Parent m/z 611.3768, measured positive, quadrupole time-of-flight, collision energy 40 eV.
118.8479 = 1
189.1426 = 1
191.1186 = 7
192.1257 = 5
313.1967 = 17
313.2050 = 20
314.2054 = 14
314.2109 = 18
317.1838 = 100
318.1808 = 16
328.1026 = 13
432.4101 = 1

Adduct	[2M+Na]+
Formula	C16H26N2O3
Fragments	317.1838 C16H26N2NaO3+, 192.1257 C11H16N2O+, 191.1186 C11H15N2O+
Smiles	O=C1OCCC1N1CCCN(C(=O)CC2CCCC2)CC1
